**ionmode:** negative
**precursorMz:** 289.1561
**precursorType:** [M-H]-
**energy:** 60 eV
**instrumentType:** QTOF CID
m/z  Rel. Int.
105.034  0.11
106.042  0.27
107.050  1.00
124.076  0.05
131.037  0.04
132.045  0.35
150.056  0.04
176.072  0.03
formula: C16H22N2O3
smiles: CNC(=O)C1CCC(NC(=O)c2cccc(C)c2O)CC1
name: 2-hydroxy-3-methyl-N-[4-(methylcarbamoyl)cyclohexyl]benzamide
